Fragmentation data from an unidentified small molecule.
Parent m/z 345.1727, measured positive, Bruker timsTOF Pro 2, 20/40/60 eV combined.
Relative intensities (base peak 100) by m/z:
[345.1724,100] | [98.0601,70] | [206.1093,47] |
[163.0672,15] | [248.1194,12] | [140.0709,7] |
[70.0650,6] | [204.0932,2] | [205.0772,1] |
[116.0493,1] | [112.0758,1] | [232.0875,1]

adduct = [M+H]+
neutral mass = 344.1649
precursor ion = C18H22FN4O2+
fragments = 248.1194 C13H15FN3O+, 206.1093 C11H13FN3+, 163.0672 C9H8FN2+, 140.0709 C7H10NO2+, 98.0601 C5H8NO+, 70.0650 C4H8N+
formula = C18H21FN4O2
smiles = N#Cc1ccc(N2CCN(C(=O)CC3CCCC(=O)N3)CC2)c(F)c1
